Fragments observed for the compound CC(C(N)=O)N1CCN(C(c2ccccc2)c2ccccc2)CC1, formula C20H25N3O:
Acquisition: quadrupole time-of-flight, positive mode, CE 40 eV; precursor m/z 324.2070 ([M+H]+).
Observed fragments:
+++ over 30% at m/z 167.086.
++ 5 to 30% at m/z 152.063; 165.071; 166.077.
CCS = 177.0
